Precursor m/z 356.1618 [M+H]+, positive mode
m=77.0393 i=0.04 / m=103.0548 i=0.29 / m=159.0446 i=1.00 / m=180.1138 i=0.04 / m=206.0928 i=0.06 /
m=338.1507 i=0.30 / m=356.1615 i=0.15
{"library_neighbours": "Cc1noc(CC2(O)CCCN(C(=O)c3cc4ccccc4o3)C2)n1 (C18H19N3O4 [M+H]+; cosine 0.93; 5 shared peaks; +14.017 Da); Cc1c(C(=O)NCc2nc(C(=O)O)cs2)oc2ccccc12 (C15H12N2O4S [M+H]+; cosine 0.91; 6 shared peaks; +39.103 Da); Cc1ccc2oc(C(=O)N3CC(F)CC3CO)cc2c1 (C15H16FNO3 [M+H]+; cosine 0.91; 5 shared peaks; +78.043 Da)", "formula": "C19H21N3O4", "smiles": "Cc1noc(CC2(O)CCCN(C(=O)c3cc4cccc(C)c4o3)C2)n1", "instrument": "Bruker timsTOF Pro 2", "collision_energy": "20/40/60 eV combined", "ccs": "185.9"}
